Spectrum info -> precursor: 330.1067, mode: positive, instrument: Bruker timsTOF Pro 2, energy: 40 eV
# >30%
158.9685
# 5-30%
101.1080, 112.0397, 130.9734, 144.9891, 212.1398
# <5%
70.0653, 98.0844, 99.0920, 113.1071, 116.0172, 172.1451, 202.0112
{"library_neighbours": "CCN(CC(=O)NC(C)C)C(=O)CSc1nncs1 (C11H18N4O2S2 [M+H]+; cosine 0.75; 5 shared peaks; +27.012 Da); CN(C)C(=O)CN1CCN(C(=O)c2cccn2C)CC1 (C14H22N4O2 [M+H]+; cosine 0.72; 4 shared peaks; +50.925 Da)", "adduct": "[M+H]+", "candidate_formulas": "C11H19Cl2F2N5 (+2.6 ppm), C12H19N5O2S2 (+4.3 ppm), C17H19N3S2 (-7.9 ppm); 60 CHNOPSFCl formulas within 10 ppm", "formula": "C12H19N5O2S2", "smiles": "CN1CCN(C(=O)CN(C)C(=O)CSc2nncs2)CC1"}
